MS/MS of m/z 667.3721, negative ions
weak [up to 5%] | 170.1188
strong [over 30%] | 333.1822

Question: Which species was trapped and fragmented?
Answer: [2M-H]-
Question: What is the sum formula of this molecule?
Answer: C18H26N2O4
Question: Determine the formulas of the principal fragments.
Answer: 333.1822 C18H25N2O4-
Question: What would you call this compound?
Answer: 2-cycloheptyl-2-[2-(4,6-dimethyl-2-oxo-1,2-dihydropyridin-3-yl)acetamido]acetic acid
Question: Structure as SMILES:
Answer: Cc1cc(C)c(CC(=O)NC(C(=O)O)C2CCCCCC2)c(=O)[nH]1
Question: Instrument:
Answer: Bruker timsTOF Pro 2
Question: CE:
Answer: 20 eV
Question: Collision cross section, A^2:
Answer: 240.8
